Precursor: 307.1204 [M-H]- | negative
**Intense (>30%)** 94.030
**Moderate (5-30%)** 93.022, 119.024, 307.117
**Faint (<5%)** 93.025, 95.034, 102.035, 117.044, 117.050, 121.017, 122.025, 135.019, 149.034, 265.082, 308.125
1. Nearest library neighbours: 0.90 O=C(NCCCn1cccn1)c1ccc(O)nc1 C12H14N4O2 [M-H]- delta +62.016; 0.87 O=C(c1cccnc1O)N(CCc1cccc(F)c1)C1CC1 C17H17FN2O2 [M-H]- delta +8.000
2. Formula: C17H16N4O2
3. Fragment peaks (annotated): 149.034 C7H5N2O2-; 119.024 C6H3N2O-; 94.030 C5H4NO-
4. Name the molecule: N-[(1-cyclopropyl-1H-1,3-benzodiazol-2-yl)methyl]-6-hydroxypyridine-3-carboxamide
5. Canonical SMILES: O=C(NCc1nc2ccccc2n1C1CC1)c1ccc(O)nc1
6. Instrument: Bruker timsTOF Pro 2
7. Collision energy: 40 eV
8. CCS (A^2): 181.0
